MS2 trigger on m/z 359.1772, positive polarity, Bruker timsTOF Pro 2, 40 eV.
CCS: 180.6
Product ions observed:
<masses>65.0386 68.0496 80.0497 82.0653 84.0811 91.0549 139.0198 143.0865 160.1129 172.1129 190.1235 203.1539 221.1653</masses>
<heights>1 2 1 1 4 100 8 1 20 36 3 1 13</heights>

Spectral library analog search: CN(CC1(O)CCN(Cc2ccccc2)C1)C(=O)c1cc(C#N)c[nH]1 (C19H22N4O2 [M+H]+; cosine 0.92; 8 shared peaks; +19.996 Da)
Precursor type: [M+H]+
Exact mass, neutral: 358.1693
Suggest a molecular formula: C20H23FN2O3
Please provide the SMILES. CN(CC1(O)CCN(Cc2ccccc2)C1)C(=O)c1cc(F)ccc1O
